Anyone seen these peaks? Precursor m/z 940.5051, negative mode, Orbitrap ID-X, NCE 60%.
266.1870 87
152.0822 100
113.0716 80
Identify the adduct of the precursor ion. [M+HCOO]-. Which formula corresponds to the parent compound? C47H65N11O7. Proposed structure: C1(CCCN=C(N)N)NC(=O)C(Cc2c[nH]c3ccccc23)NC(=O)C(CC2CCCCC2)NC(=O)C2CCCN2C(=O)C(NC(=O)C(Cc2ccccc2)NC(C)=O)CCCNC1=O. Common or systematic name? PMX-53.
